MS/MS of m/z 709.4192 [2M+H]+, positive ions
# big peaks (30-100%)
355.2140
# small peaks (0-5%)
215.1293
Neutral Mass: 354.2056
Formula: C20H26N4O2
Fragments: 355.2140 C20H27N4O2+
Groups: amide, benzene ring
Smiles: CC1CCC(CCC(=O)N2CCn3c(Cc4ccccc4)nnc3C2)O1
Instrument: Bruker timsTOF Pro 2
Collision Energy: 40 eV
Ccs: 266.7
